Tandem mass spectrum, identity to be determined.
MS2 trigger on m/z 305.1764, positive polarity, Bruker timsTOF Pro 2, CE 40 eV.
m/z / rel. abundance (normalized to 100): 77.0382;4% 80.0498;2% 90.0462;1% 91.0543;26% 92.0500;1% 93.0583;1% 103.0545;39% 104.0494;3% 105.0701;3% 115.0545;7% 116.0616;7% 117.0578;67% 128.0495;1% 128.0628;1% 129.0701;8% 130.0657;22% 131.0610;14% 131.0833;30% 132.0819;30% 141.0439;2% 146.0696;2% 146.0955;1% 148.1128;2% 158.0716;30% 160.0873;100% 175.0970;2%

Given [M+H]+, one obtains M = 305.1764 - 1.0073 = 304.1691 Da.
Of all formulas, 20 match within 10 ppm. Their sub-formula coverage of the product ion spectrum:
C19H20N4 +1.1 ppm, 92%
C16H21FN4O -2.7 ppm, 92%
C18H25ClN2 -4.9 ppm, 59%
C18H24O4 +5.5 ppm, 57%
Rather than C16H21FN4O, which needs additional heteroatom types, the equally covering C19H20N4 is selected (+1.1 ppm, RDBE 12).
Consistent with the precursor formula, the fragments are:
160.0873 C9H10N3+, loss of C10H11N
158.0716 C9H8N3+, loss of C10H13N
132.0819 C9H10N+, loss of C10H11N3
131.0610 C8H7N2+, loss of C11H14N2
130.0657 C9H8N+, loss of C10H13N3
129.0701 C10H9+, loss of C9H12N4
117.0578 C8H7N+, loss of C11H14N3
103.0545 C8H7+, loss of C11H14N4
91.0543 C7H7+, loss of C12H14N4
Fragment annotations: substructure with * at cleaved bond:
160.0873 *Cc1c[nH]nc1-c1cccnc1
158.0716 *Cc1c[nH]nc1-c1cccnc1
129.0701 *CC1(c2ccccc2)CC1
Match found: C19H20N4 / c1ccc(C2(CNCc3c[nH]nc3-c3cccnc3)CC2)cc1
